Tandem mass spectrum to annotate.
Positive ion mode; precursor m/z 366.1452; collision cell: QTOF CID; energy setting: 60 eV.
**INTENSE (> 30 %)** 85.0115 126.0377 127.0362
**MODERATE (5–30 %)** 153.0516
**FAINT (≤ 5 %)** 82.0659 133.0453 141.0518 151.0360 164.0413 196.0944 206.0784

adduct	[M+H]+
formula	C18H21F2N3OS
smiles	Cc1nc(C(C)NC(=O)N2CCCC(c3ccc(F)c(F)c3)C2)cs1
